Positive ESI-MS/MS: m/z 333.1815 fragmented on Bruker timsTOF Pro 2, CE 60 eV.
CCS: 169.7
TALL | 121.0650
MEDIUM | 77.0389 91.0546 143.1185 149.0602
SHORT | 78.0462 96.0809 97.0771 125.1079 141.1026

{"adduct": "[M+H]+", "neutral_mass": "332.1736", "formula": "C18H24N2O4", "diagnostic_ions": "91.0546 = benzyl/tropylium, 77.0389 = phenyl", "smiles": "c1cc(OC)cc2c1C(CC(=O)N1CCN3CC(O)CC3C1)CO2"}
